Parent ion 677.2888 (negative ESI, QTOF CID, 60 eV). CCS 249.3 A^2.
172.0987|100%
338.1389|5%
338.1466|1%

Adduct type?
[2M-H]-
Theoretical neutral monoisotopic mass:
339.1482
Write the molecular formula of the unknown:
C17H22FNO5
Which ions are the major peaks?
172.0987 C8H14NO3-
Proposed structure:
COc1ccc(CC(=O)NCC(C(=O)O)C2CCOCC2)cc1F
What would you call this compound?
3-[2-(3-fluoro-4-methoxyphenyl)acetamido]-2-(oxan-4-yl)propanoic acid
